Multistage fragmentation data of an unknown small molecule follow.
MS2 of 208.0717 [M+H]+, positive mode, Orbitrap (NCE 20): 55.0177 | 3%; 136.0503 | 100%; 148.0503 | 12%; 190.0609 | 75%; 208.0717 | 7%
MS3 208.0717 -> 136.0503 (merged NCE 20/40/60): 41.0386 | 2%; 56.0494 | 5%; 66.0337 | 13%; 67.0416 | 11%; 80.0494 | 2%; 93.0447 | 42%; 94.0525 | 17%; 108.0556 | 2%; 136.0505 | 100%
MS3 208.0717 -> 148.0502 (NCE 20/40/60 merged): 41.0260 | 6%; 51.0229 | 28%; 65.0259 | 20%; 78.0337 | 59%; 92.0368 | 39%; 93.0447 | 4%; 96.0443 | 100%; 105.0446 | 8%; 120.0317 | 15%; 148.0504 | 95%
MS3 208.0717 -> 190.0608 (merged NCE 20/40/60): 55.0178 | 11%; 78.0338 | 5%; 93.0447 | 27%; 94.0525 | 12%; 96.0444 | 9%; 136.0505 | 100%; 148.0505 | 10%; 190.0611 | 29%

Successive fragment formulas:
C9H10N3O3+ -(C3H4O2)-> C6H6N3O+
C9H10N3O3+ -(C2H4O2)-> C7H6N3O+
C9H10N3O3+ -(H2O)-> C9H8N3O2+
Formula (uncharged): C9H9N3O3. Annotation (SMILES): O=C(O)CCn1nc2ccccn2c1=O.
